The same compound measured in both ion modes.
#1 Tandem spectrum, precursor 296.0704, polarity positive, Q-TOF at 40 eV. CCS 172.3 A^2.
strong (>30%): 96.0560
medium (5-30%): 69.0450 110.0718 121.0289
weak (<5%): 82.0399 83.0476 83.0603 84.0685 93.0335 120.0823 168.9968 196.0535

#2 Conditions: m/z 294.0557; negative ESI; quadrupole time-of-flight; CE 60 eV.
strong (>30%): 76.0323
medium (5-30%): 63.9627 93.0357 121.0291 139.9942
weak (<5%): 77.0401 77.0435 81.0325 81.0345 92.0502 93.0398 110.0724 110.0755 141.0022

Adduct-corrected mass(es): 295.0631 from 296.0704 as [M+H]+, 295.0630 from 294.0557 as [M-H]-.
Question: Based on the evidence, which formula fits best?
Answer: C12H13N3O4S
Question: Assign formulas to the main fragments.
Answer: from the [M-H]- precursor, 139.9942 C4H2N3OS-, 121.0291 C7H5O2-, 93.0357 C6H5O-, 76.0323 C6H4-, 63.9627 O2S-
Question: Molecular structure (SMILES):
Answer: CCn1cc(NS(=O)(=O)c2ccc(C(=O)O)cc2)cn1
